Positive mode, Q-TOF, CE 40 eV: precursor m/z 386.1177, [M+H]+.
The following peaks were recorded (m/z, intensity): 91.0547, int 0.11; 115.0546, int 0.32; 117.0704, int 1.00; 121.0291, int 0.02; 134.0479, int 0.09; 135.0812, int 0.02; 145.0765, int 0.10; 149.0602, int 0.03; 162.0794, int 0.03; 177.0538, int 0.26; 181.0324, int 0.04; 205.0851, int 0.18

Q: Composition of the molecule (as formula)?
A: C19H19N3O4S
Q: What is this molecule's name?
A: N-[5-(4-ethoxyphenyl)-1,3,4-oxadiazol-2-yl]-2,3-dihydro-1H-indene-5-sulfonamide
Q: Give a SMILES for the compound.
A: CCOc1ccc(-c2nnc(NS(=O)(=O)c3ccc4c(c3)CCC4)o2)cc1
